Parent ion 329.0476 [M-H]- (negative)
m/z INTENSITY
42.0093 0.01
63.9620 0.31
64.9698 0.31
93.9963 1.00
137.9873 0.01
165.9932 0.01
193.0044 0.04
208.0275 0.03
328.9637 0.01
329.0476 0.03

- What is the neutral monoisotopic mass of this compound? 330.0553
- Elemental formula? C12H15ClN4O3S
- Top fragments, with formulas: 208.0275 C9H7ClN3O-; 193.0044 C8H4ClN3O-; 93.9963 CH4NO2S-; 64.9698 HO2S-; 63.9620 O2S-
- Determine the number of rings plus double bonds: 7
- SMILES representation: CNS(=O)(=O)CCn1cc(-c2ccc(OC)cc2Cl)nn1
- MS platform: Orbitrap ID-X
- Which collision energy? NCE 15/20/60 merged
